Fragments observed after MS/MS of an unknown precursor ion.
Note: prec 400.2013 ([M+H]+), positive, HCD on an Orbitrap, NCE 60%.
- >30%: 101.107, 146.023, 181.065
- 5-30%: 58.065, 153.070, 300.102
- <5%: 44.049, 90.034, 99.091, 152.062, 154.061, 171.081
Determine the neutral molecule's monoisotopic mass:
399.1947
The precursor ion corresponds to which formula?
C25H26N3O2+
Fragment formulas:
300.102 C20H14NO2+, 181.065 C13H9O+, 146.023 C8H4NO2+, 101.107 C5H13N2+, 58.065 C3H8N+
Write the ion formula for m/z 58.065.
C3H8N+
Identify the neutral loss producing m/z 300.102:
C5H12N2
Empirical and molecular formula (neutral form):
C25H25N3O2
Determine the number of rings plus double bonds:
15
Functional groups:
amide, tertiary amine, benzene ring, piperazine
Enter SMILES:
CN1CCN(C(=O)c2ccccc2NC(=O)c2ccc(-c3ccccc3)cc2)CC1
